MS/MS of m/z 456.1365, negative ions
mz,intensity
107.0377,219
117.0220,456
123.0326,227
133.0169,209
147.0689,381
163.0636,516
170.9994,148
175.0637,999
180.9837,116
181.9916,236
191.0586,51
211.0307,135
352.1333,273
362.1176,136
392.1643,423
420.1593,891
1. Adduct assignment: [M+Cl]-
2. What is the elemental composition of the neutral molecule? C20H27N3O5S
3. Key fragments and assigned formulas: 420.1593 C20H26N3O5S-; 392.1643 C19H26N3O4S-; 362.1176 C17H20N3O4S-; 352.1333 C16H22N3O4S-; 181.9916 C7H4NO3S-
4. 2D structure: CCC1Oc2ccc(S(=O)(=O)N3CCC(C(=O)N4CCCC4)CC3)cc2NC1=O
5. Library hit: 2-ETHYL-6-{[4-(PYRROLIDINE-1-CARBONYL)PIPERIDIN-1-YL]SULFONYL}-3,4-DIHYDRO-2H-1,4-BENZOXAZIN-3-ONE
6. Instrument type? Orbitrap ID-X, MSn scans merged into one pseudo-MS2
7. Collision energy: stepped or merged NCE 15/20/40/60
